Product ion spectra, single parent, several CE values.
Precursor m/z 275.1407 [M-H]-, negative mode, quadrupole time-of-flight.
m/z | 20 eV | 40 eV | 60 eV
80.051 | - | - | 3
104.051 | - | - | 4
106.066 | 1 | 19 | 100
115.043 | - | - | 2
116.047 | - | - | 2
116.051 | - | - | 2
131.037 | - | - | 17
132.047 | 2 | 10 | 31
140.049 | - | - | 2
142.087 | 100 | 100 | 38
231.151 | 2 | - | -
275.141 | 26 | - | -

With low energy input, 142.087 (C7H12NO2-) is the prominent product ion; with high energy input, 106.066 (C7H8N-) is.
Question: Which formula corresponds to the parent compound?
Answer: C15H20N2O3
Question: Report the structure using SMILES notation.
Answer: Cc1ccncc1CC(=O)N1CCC(C)(C(=O)O)CC1
